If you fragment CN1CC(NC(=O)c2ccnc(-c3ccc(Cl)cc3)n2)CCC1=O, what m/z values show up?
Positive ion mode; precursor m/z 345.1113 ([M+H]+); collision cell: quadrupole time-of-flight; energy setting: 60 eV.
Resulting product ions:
84.0823,4  111.0002,7  112.0762,4  138.0114,39  162.0111,39  189.0223,100  191.0379,3  216.0321,2  242.0505,2  271.0761,2
